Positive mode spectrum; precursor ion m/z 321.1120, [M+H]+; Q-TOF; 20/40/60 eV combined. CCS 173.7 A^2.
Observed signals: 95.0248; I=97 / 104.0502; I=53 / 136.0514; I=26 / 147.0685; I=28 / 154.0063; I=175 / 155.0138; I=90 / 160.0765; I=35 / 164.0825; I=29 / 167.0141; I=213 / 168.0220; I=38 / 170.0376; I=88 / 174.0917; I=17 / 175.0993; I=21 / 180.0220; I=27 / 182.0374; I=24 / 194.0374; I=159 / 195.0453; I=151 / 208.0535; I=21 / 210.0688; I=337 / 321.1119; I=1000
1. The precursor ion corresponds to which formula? C15H18ClN4O2+
2. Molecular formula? C15H17ClN4O2
3. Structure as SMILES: COc1ccc(Cl)cc1N1CCC(NC(=O)c2cc[nH]n2)C1
4. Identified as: N-[1-(5-chloro-2-methoxyphenyl)pyrrolidin-3-yl]-1H-pyrazole-3-carboxamide
